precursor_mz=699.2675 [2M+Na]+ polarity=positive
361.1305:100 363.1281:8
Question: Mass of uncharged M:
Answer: 338.1397
Question: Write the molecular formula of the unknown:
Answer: C17H23ClN2O3
Question: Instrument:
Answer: Bruker timsTOF Pro 2
Question: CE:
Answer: 20 eV
Question: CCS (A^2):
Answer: 268.8
